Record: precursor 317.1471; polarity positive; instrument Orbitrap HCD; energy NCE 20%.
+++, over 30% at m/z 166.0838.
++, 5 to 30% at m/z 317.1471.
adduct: [M+H]+
formula: C15H19F3N2O2
precursor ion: C15H20F3N2O2+
fragments: 166.0838 C7H11F3N+
smiles: COc1ccccc1NC(=O)CN1CCC(C(F)(F)F)CC1
name: N-(2-methoxyphenyl)-2-[4-(trifluoromethyl)piperidin-1-yl]acetamide
